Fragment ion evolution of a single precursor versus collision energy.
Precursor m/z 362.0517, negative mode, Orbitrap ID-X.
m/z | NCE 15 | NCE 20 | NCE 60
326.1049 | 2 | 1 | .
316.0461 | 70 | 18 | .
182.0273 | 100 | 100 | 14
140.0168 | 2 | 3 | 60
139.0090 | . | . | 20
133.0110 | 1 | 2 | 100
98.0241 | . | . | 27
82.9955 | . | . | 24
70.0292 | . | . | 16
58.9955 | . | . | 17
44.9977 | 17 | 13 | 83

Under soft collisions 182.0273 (C8H8NO2S-) leads; under hard collisions 133.0110 (C8H5S-) leads.
- Adduct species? [M+HCOO]-
- Molecular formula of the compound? C16H15NO2S2
- Deduced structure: c12ccccc1cc(C(C)(O)CNC(=O)c1ccsc1)s2
